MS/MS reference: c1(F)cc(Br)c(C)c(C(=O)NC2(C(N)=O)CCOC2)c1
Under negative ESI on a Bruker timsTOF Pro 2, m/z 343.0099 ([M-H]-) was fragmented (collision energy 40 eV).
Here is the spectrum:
343.007 5 "C13H13BrFN2O3-"; 324.999 10 "C13H11BrFN2O2-"; 269.994 7 "C11H10BrFNO-"; 155.047 71 "C6H7N2O3-"; 78.919 100 "Br-"
Ion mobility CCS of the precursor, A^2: 165.5
